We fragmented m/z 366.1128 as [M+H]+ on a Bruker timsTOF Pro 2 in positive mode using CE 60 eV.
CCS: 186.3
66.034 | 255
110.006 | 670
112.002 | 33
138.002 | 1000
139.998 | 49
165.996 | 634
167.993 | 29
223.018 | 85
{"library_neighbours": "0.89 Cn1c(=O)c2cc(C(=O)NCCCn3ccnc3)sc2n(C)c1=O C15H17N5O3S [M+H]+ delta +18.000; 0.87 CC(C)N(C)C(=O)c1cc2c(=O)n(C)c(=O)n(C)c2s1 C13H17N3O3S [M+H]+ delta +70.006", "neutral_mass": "365.1045", "candidate_formulas": "C17H21ClN3O2P (-1.3 ppm), C16H19N3O5S (+2.7 ppm), C15H20N5O2PS (-5.5 ppm), C9H13F6N7O2 (+5.6 ppm), C19H13F2N5O (-9.0 ppm); 108 CHNOPSFCl formulas within 10 ppm", "formula": "C16H19N3O5S", "fragments": "223.018 C9H7N2O3S+; 165.996 C7H4NO2S+; 66.034 C4H4N+", "rdbe": "9", "groups": "ester; amide; methoxy; piperidine; thiophene; pyrimidine", "smiles": "COC(=O)C1CCN(C(=O)c2cc3c(=O)n(C)c(=O)n(C)c3s2)CC1"}
